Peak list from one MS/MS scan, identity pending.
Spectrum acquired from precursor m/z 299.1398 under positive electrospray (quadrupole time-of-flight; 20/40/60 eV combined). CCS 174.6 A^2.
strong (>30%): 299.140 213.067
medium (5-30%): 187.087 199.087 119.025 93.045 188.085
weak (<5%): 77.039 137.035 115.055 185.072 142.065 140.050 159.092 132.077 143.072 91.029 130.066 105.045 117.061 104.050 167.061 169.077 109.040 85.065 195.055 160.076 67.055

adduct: [M+H]+
fragments: 213.067 C12H9N2O2+, 199.087 C12H11N2O+, 187.087 C11H11N2O+
formula: C17H18N2O3
smiles: O=C(Nc1ccc(Oc2ccccc2)nc1)C1CCCOC1
name: N-(6-phenoxypyridin-3-yl)oxane-3-carboxamide
